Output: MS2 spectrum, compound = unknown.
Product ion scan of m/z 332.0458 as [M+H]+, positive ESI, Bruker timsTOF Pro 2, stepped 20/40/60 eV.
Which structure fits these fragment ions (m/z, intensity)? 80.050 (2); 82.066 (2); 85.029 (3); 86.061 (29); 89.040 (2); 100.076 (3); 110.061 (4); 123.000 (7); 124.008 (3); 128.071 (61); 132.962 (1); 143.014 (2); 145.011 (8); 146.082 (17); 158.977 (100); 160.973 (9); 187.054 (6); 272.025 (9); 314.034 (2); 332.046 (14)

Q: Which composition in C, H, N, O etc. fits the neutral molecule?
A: C14H15Cl2NO4
Q: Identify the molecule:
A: 2-{4-[2-(2,5-dichlorophenyl)acetyl]morpholin-2-yl}acetic acid
Q: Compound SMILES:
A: O=C(O)CC1CN(C(=O)Cc2cc(Cl)ccc2Cl)CCO1
